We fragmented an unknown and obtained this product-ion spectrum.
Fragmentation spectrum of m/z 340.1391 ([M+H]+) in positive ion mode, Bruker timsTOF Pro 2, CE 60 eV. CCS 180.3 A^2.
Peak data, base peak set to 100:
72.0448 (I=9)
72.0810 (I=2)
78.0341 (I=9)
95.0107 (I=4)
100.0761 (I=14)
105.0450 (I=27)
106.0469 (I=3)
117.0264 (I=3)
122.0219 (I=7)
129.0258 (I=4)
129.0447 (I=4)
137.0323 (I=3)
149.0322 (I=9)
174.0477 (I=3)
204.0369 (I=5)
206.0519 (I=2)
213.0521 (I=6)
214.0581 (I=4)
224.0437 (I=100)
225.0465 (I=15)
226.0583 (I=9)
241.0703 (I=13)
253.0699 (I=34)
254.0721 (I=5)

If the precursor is [M+H]+, then M = 340.1391 - 1.0073 = 339.1318 Da.
Of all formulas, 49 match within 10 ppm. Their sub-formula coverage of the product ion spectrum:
C11H18N9O2P -0.8 ppm, 87%
C15H16F3N5O +3.3 ppm, 93%
C13H21N7S2 +5.4 ppm, 89%
C11H23FN5O2PS +7.1 ppm, 89%
Result: C15H16F3N5O explains the most MS/MS signal at +3.3 ppm, RDBE 9.
Fragment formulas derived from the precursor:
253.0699 C11H8F3N4+, loss of C4H9NO
241.0703 C10H8F3N4+, loss of C5H9NO
226.0583 C10H7F3N3+, loss of C5H10N2O
224.0437 C10H5F3N3+, loss of C5H12N2O
149.0322 C5H4F3N2+, loss of C10H13N3O
100.0761 C5H10NO+, loss of C10H7F3N4
78.0341 C5H4N+, loss of C10H13F3N4O
Formula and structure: C15H16F3N5O; CN(C)C(=O)CCNc1cc(C(F)(F)F)nc(-c2cccnc2)n1
